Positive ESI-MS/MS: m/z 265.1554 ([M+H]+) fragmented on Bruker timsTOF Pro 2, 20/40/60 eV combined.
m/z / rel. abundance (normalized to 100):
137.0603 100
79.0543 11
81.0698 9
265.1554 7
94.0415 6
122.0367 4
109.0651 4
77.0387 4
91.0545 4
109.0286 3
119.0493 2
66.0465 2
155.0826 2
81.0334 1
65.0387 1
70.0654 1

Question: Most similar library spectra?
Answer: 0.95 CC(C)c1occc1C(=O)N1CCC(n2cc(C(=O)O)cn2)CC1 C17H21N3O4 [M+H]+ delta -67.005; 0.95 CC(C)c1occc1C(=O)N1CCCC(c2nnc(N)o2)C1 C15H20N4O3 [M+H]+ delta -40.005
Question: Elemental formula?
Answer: C14H20N2O3
Question: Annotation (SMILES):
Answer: CC(=O)NC1CCN(C(=O)c2ccoc2C(C)C)C1
